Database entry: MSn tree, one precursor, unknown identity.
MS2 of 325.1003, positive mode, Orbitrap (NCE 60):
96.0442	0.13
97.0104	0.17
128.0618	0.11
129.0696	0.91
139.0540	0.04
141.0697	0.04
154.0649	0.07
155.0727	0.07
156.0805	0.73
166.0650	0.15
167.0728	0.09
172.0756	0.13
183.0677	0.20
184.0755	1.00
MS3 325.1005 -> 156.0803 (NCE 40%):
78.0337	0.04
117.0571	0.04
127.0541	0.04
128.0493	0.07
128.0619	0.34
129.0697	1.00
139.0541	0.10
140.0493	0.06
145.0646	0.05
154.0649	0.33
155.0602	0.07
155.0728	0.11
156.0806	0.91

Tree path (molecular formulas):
C18H17N2O2S+ -(C7H7NO2S)-> C11H10N+
- What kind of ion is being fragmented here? [M+H]+
- Top-ranked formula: C18H16N2O2S
- SMILES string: C(C(=O)NCc1cccnc1Oc1ccccc1)c1ccsc1
- Annotated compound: N-[(2-PHENOXYPYRIDIN-3-YL)METHYL]-2-(THIOPHEN-3-YL)ACETAMIDE
